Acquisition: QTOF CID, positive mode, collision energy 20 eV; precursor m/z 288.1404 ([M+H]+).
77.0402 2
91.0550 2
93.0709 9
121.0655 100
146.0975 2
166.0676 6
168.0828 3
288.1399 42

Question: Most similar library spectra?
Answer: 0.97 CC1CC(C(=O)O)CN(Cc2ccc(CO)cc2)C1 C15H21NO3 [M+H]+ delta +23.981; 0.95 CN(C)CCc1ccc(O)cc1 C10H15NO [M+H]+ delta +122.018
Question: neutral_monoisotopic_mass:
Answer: 287.1322
Question: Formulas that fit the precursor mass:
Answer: C10H18FN7S (+1.0 ppm), C17H18FNO2 (+3.4 ppm), C9H22FN3O4S (+5.6 ppm), C12H19ClFN5 (+6.3 ppm), C10H15F2N7O (+8.7 ppm); 22 CHNOPSFCl formulas within 10 ppm
Question: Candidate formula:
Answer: C17H18FNO2
Question: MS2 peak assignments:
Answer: 166.0676 C9H9FNO+
Question: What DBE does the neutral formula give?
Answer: 9
Question: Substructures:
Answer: alcohol, tertiary amine, benzene ring, aryl fluoride
Question: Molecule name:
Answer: {4-[(6-fluoro-2,3,4,5-tetrahydro-1,4-benzoxazepin-4-yl)methyl]phenyl}methanol
Question: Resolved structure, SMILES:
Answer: C1CN(Cc2ccc(CO)cc2)Cc2c(F)cccc2O1
